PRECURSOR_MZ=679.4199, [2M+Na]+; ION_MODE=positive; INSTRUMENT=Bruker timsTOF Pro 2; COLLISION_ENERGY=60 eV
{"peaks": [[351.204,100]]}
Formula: C20H28N2O2
